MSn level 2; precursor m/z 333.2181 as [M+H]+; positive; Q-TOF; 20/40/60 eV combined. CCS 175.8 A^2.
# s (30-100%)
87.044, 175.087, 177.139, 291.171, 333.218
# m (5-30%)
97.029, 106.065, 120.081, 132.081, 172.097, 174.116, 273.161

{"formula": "C19H28N2O3", "groups": "amide; aniline nitrogen; benzene ring", "smiles": "N1(C(=O)C2(OC(C)C)CCOC2)CCCN(c2ccccc2)CC1"}
